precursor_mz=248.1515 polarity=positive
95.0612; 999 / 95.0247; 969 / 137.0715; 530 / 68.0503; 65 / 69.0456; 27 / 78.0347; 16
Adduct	[M+H]+
Neutral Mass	247.1433
Formula	C12H17N5O
Smiles	CC(NC(=O)c1ccn(C(C)C)n1)c1cc[nH]n1
Instrument	Bruker timsTOF Pro 2
Collision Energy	40 eV
